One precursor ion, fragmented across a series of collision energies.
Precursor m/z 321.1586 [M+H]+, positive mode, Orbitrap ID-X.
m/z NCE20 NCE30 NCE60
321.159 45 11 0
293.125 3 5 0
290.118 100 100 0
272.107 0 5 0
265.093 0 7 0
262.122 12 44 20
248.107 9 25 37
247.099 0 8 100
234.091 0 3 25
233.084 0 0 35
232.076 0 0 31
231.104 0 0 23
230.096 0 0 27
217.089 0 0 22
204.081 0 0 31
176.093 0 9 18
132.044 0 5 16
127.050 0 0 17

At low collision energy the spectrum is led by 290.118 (C19H16NO2+); at high energy, 247.099 (C17H13NO+) takes over.
1. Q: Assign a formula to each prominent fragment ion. 290.118 C19H16NO2+, 262.122 C18H16NO+, 248.107 C17H14NO+, 247.099 C17H13NO+, 234.091 C16H12NO+, 233.084 C16H11NO+, 232.076 C16H10NO+, 231.104 C17H13N+
2. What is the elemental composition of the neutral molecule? C20H20N2O2
3. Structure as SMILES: COc1cccc(-c2[nH]c3ccccc3c2C2CCC(=O)N2C)c1
